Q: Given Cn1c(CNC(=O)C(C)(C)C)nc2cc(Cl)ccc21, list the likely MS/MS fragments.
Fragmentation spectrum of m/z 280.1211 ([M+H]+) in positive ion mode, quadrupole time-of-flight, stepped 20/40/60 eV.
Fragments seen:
mz <- c(111.000, 117.057, 137.003, 143.061, 144.069, 164.012, 179.037, 196.064, 280.122)
intensity <- c(2, 3, 4, 2, 4, 2, 70, 5, 100)
ann <- c(NA, NA, NA, "C9H7N2+", "C9H8N2+", NA, "C9H8ClN2+", "C9H11ClN3+", "C14H19ClN3O+")
Ion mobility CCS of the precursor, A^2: 169.3
